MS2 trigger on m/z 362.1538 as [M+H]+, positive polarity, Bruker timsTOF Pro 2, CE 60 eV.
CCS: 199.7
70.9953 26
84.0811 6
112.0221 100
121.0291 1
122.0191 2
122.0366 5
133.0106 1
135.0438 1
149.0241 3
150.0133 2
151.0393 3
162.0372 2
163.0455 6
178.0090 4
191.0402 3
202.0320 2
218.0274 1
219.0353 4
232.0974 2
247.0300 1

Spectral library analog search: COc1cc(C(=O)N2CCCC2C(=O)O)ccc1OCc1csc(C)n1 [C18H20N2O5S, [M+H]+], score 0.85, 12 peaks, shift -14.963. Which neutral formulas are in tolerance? C18H23N3O3S (+1.4 ppm), C11H20FN9O2S (+5.7 ppm), C12H28ClN3O5S (+7.5 ppm); 78 CHNOPSFCl formulas within 10 ppm. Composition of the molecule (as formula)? C18H23N3O3S. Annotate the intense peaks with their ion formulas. 219.0353 C11H9NO2S+; 191.0402 C10H9NOS+; 112.0221 C5H6NS+; 84.0811 C5H10N+. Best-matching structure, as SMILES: COc1cc(C(=O)N2CCCC2CN)ccc1OCc1csc(C)n1.
